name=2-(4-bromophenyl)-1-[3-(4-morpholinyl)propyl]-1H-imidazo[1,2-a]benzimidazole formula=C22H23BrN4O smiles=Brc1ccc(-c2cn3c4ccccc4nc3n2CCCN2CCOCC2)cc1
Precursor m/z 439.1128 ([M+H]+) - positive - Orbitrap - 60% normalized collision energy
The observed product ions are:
56.0489 30
70.0644 45
100.0748 999
128.1061 972
218.0832 35
245.0944 79
311.0053 43
324.0131 319
352.0442 188
